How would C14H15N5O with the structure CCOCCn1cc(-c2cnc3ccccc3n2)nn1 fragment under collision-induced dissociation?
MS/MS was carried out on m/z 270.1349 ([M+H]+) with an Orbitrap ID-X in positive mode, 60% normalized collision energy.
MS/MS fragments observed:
#1 45.033 [999] <C2H5O+>
#2 118.052 [93]
#3 129.044 [126] <C8H5N2+>
#4 130.040 [127]
#5 130.052 [158] <C8H6N2+>
#6 143.060 [457]
#7 169.063 [279]
#8 170.071 [331]
